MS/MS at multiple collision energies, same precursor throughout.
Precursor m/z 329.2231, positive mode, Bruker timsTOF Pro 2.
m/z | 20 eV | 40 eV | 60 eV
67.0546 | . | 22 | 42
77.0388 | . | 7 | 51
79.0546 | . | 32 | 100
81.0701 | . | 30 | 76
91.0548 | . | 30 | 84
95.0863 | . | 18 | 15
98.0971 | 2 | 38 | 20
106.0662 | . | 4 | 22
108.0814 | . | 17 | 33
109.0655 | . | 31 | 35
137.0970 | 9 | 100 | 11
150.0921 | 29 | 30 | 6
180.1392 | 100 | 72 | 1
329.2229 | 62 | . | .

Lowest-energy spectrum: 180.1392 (C11H18NO+) on top. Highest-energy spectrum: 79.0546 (C6H7+) on top.
Adduct: [M+H]+
Fragments: 180.1392 C11H18NO+, 150.0921 C9H12NO+, 137.0970 C9H13O+, 109.0655 C7H9O+, 108.0814 C7H10N+, 106.0662 C7H8N+, 98.0971 C6H12N+, 95.0863 C7H11+
Formula: C20H28N2O2
Smiles: CC(CC(=O)N(C)c1ccccc1)NC1C2CCOC2C12CCC2
